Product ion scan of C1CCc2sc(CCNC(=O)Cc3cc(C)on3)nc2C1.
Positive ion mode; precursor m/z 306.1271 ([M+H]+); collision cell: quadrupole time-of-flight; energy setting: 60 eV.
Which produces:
70.996,6
77.040,18
79.055,32
85.012,7
96.045,3
97.012,2
111.027,3
113.043,11
124.022,3
124.040,3
126.038,7
138.038,80
154.069,19
166.069,100
Collision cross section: 171.5
